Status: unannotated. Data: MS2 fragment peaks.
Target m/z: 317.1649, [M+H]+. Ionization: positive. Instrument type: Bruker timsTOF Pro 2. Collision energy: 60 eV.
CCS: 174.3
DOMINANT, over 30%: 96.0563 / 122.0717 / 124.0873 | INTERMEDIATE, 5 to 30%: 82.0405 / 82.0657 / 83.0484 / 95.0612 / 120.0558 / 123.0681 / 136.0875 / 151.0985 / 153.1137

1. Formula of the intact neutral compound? C13H24N4O3S
2. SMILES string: COC(CS(=O)(=O)N1CCCC(c2nnc[nH]2)C1)C(C)C
